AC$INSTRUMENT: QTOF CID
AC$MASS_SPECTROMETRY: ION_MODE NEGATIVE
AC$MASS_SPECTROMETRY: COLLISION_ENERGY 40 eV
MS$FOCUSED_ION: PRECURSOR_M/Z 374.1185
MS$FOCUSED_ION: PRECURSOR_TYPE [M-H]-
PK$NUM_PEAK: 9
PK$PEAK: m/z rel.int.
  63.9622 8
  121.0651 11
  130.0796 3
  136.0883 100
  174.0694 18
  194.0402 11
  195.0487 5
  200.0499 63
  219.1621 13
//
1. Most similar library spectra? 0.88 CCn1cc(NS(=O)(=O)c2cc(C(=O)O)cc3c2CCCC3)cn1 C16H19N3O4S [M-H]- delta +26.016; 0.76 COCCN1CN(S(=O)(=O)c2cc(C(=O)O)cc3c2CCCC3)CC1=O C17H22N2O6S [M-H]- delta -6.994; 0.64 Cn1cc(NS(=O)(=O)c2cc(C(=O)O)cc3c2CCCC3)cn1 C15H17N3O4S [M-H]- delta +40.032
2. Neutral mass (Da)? 375.1253
3. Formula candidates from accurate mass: C18H21N3O4S (+1.3 ppm), C11H18FN9O3S (+5.4 ppm), C15H25N3O4S2 (-7.7 ppm); 101 CHNOPSFCl formulas within 10 ppm
4. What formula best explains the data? C18H21N3O4S
5. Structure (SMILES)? Cn1cc(NS(=O)(=O)c2cc(C(=O)O)cc3c2CCCC3)c(C2CC2)n1
